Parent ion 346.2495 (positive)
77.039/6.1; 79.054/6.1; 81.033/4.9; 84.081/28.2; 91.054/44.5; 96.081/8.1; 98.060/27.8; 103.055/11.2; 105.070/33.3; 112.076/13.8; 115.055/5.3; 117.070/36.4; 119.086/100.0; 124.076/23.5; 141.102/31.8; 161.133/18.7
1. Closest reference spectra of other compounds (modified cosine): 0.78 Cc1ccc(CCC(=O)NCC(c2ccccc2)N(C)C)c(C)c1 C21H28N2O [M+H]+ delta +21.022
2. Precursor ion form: [M+H]+
3. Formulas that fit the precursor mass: C20H31N3O2 (+1.7 ppm), C15H31F4N3O (+5.5 ppm), C13H28FN9O (+6.2 ppm), C25H31N (-9.9 ppm); 15 CHNOPSFCl formulas within 10 ppm
4. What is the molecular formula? C20H31N3O2
5. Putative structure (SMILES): CC(C)Cc1ccc(C(C)NC(=O)CN2CCCC(C(N)=O)C2)cc1
6. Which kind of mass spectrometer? Bruker timsTOF Pro 2
7. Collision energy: 60 eV
8. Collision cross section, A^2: 196.2
